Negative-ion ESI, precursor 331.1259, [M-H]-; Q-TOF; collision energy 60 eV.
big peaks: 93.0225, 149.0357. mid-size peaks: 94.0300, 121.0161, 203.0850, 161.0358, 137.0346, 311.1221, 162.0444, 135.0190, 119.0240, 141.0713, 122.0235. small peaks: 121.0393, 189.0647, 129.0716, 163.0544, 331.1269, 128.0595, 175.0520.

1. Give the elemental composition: C18H18F2N2O2
2. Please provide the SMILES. O=C(c1ccc(O)nc1)N1CCC(C(F)c2ccccc2F)CC1
